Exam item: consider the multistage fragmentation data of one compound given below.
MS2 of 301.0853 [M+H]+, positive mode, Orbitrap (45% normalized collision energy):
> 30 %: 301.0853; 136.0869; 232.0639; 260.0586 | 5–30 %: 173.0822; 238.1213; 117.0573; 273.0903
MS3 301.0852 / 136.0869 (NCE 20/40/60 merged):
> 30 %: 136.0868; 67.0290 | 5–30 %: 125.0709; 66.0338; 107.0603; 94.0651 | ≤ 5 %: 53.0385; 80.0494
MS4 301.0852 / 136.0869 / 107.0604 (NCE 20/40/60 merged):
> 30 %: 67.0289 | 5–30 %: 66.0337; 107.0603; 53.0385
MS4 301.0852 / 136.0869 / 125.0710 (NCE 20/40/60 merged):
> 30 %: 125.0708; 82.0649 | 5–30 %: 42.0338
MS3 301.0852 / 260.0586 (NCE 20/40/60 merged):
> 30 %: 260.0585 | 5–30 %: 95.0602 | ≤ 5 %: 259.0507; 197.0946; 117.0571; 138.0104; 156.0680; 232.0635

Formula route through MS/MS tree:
C15H14ClN4O+, minus C2H3N gives C13H11ClN3O+
Which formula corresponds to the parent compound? C15H13ClN4O. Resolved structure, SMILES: Cc1cc(C)n(-c2nccnc2Oc2ccc(Cl)cc2)n1.
